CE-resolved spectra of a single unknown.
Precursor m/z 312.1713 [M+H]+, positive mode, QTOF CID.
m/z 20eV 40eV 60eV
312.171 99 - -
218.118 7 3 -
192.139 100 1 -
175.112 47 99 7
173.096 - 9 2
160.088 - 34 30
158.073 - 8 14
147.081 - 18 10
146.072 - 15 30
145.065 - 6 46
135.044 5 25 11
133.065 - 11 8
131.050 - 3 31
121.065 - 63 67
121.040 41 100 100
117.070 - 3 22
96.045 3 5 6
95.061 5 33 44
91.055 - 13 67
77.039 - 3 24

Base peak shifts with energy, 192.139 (C12H18NO+) first, then 121.040 (C6H5N2O+) at the top of the ramp.
Fragments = 192.139 C12H18NO+; 175.112 C12H15O+; 160.088 C9H10N3+; 158.073 C9H8N3+; 147.081 C10H11O+; 146.072 C8H8N3+; 145.065 C10H9O+; 133.065 C9H9O+
Formula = C18H21N3O2
Smiles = COc1cccc(C2CC(C)CN2C(=O)Nc2ccncc2)c1
Name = 2-(3-methoxyphenyl)-4-methyl-N-(pyridin-4-yl)pyrrolidine-1-carboxamide
